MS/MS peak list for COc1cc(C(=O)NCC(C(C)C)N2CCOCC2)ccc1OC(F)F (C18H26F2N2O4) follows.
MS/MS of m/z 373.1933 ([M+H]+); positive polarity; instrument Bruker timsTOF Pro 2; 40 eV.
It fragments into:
151.0395, 60 <C8H7O3+>
155.0509, 55
175.0572, 29 <C8H9F2O2+>
201.0368, 999 <C9H7F2O3+>
218.0629, 92 <C9H10F2NO3+>
286.1252, 28 <C14H18F2NO3+>
